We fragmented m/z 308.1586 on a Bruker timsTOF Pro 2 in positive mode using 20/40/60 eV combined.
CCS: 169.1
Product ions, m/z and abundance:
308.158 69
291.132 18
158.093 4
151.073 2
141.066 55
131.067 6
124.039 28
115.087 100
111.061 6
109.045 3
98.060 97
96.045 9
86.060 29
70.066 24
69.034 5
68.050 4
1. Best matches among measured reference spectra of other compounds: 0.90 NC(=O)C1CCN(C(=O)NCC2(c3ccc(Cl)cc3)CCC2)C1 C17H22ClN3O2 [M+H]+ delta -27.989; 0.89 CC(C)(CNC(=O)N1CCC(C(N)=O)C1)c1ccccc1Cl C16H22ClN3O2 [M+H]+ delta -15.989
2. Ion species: [M+H]+
3. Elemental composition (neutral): C13H20F3N3O2
4. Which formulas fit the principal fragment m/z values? 141.066 C6H9N2O2+, 115.087 C5H11N2O+, 98.060 C5H8NO+
5. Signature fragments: 70.066 = pyrrolinium (proline/pyrrolidine immonium)
6. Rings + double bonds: 4
7. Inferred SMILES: NC(=O)C1CCN(C(=O)NC2CCC(C(F)(F)F)CC2)C1
8. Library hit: N1-[4-(trifluoromethyl)cyclohexyl]pyrrolidine-1,3-dicarboxamide
